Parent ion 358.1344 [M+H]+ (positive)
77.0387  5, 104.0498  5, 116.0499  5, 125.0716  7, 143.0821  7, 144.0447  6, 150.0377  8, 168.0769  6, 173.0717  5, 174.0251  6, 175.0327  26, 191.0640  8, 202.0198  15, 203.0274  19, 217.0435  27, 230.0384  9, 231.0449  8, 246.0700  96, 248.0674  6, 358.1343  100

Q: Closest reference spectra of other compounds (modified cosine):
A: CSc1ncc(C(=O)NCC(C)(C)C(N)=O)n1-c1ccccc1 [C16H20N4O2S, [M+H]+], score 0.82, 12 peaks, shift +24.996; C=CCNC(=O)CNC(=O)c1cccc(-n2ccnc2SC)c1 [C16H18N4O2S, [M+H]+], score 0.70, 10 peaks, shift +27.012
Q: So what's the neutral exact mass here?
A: 357.1259
Q: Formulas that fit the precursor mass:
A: C14H17F6N3O (-1.3 ppm), C25H15N3 (+1.5 ppm), C14H18ClF2N7 (-2.5 ppm), C17H19N5O2S (+3.3 ppm), C11H24ClN5O4S (+9.4 ppm); 76 CHNOPSFCl formulas within 10 ppm
Q: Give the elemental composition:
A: C17H19N5O2S
Q: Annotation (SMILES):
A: C1CN(C2CN(C(=O)c3cnc(SC)n3-c3ccccc3)C2)C(=O)N1
Q: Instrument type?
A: Bruker timsTOF Pro 2
Q: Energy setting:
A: 20/40/60 eV combined
Q: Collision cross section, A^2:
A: 182.1
